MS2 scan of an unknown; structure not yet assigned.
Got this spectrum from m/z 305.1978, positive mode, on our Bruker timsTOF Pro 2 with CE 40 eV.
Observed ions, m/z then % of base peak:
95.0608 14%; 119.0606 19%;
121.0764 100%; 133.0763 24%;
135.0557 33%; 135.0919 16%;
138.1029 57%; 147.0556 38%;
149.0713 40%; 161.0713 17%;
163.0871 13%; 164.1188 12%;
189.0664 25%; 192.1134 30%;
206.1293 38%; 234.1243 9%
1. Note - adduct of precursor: [M+H]+
2. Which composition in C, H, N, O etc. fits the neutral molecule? C16H24N4O2
3. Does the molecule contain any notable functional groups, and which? amide; lactam; pyrazole
4. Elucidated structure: C=C(C)CNC(=O)C1CCC(=O)N(CC)C1c1cnn(C)c1
